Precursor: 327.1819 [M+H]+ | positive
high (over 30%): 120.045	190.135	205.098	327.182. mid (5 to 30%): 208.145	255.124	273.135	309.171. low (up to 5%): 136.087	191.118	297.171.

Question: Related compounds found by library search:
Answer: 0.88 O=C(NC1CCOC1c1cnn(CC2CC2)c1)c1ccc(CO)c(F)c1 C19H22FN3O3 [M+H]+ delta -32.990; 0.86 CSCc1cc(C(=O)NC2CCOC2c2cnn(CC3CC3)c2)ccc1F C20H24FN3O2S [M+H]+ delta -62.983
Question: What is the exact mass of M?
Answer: 326.1743
Question: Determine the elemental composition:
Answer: C18H22N4O2
Question: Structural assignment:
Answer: Cc1ccncc1C(=O)NC1CCOC1c1cnn(CC2CC2)c1
Question: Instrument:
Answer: Bruker timsTOF Pro 2
Question: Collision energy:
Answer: 20 eV
Question: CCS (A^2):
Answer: 186.2
